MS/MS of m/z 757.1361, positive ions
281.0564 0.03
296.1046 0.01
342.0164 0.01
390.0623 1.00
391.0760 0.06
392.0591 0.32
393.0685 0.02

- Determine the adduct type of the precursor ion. [2M+Na]+
- What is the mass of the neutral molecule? 367.0724
- Which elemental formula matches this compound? C19H14ClN3O3
- Which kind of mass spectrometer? Bruker timsTOF Pro 2
- CE: stepped 20/40/60 eV
- Collision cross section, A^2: 252.9
